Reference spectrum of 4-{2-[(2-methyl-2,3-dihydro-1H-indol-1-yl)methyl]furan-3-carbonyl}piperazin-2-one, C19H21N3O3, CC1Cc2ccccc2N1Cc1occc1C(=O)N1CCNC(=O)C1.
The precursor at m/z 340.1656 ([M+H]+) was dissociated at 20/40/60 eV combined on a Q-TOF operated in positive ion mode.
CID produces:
m/e	I
109.0292	100
117.0583	5
118.0659	71
132.0815	23
133.0893	27
150.0556	30
179.0817	14
199.0636	10
207.0761	25
240.1024	92
340.1661	55
